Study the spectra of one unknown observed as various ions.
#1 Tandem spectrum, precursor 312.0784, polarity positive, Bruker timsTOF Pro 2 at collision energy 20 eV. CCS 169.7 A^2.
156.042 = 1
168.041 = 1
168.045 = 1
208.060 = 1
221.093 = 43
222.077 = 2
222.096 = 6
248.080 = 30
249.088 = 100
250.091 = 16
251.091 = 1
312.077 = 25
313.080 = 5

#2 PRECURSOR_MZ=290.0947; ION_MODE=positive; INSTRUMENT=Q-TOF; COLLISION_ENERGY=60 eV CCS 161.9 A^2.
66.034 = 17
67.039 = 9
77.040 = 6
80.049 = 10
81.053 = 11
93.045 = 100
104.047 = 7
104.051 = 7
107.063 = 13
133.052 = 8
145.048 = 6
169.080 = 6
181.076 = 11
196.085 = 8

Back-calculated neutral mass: 289.0892 from 312.0784 as [M+Na]+; 289.0874 from 290.0947 as [M+H]+.
FORMULA	C14H15N3O2S
FRAGMENTS	from the [M+Na]+ precursor, 249.088 C13H12N3NaO+, 248.080 C13H11N3NaO+
NAME	N-[2-(methanesulfinylmethyl)phenyl]-5-methylpyrazine-2-carboxamide
SMILES	Cc1cnc(C(=O)Nc2ccccc2CS(C)=O)cn1
